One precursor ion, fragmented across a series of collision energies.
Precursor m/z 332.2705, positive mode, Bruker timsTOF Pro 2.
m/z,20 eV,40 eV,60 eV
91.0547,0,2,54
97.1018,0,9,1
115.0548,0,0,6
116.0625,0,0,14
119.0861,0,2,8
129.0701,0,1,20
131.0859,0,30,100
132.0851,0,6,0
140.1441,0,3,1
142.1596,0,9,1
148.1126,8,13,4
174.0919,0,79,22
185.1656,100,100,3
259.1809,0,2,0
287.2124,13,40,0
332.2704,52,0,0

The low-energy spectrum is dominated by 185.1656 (C10H21N2O+), the high-energy spectrum by 131.0859 (C10H11+).
Ion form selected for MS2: [M+H]+. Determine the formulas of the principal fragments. 287.2124 C18H27N2O+; 185.1656 C10H21N2O+; 174.0919 C11H12NO+; 148.1126 C10H14N+; 131.0859 C10H11+; 129.0701 C10H9+; 116.0625 C9H8+; 91.0547 C7H7+. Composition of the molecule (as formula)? C20H33N3O. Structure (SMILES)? CN(C)CCC(NC(=O)N1CCc2ccccc2CC1)C(C)(C)C.
